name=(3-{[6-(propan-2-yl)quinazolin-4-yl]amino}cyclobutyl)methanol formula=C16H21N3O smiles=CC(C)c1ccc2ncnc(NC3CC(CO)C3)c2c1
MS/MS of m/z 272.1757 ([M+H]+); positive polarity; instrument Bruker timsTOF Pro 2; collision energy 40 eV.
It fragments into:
STRONG [>30%]: 173.095 188.119 214.134
MEDIUM [5-30%]: 171.091 172.088 187.123 199.110 200.118
CCS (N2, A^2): 168.1
